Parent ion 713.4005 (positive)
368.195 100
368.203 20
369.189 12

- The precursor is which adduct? [2M+Na]+
- Which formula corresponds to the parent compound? C19H27N3O3
- Which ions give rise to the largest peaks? 368.195 C19H27N3NaO3+
- Which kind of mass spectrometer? Bruker timsTOF Pro 2
- Which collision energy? 40 eV
- Collision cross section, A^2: 264.8
